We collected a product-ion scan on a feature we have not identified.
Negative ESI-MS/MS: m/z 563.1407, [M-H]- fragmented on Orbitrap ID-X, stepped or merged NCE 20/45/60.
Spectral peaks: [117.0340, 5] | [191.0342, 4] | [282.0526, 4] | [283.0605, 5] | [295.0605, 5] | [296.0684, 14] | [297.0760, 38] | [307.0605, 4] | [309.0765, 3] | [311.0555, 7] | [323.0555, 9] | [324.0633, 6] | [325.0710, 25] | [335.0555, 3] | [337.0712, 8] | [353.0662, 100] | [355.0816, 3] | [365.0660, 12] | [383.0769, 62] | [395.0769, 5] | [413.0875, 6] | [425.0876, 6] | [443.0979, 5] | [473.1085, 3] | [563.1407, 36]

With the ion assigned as [M-H]-, the free molecule has mass 563.1407 + 1.0073 = 564.1480.
Against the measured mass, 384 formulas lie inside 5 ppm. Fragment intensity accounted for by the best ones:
C28H31ClFO7P 0.0 ppm, 100%
C26H28O14 +0.1 ppm, 100%
C28H25FN4O6S +0.2 ppm, 99%
C26H19F3N8O4 -0.3 ppm, 100%
C22H24ClF2N10O2P +0.3 ppm, 97%
Fragment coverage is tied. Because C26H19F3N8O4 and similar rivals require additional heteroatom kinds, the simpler C26H28O14 is chosen (+0.1 ppm; RDBE 13).
The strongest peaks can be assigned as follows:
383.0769 C20H15O8-, loss of a hexose (C6H12O6)
365.0660 C20H13O7-, loss of C6H14O7
353.0662 C19H13O7-, loss of C7H14O7
325.0710 C18H13O6-, loss of C8H14O8
323.0555 C18H11O6-, loss of C8H16O8
297.0760 C17H13O5-, loss of C9H14O9
296.0684 C17H12O5-, loss of C9H15O9
Final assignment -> Vicenin-1, C26H28O14, O=c1cc(-c2ccc(O)cc2)oc2c(C3OC(CO)C(O)C(O)C3O)c(O)c(C3OCC(O)C(O)C3O)c(O)c12
Caveat: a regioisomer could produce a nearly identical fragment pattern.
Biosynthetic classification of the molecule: Shikimates and Phenylpropanoids; Flavonoids
Source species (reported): Passiflora incarnata, Vicia faba, among others
